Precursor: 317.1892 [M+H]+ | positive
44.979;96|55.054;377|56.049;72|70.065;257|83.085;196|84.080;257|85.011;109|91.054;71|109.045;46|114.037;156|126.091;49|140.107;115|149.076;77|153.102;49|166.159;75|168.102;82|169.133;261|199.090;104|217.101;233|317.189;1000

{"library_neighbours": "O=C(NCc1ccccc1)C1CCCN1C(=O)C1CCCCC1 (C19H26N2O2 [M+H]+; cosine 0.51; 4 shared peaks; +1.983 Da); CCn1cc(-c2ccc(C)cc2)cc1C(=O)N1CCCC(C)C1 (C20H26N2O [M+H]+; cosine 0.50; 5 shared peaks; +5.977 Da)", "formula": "C15H28N2O3S", "diagnostic_ions": "84.080 = tetrahydropyridinium (piperidine type)", "smiles": "O=S(=O)(C1CCCCC1)N1CCC(N2CCOCC2)CC1", "instrument": "Orbitrap ID-X, MSn scans merged into one pseudo-MS2", "collision_energy": "merged NCE 20/40/45/60"}
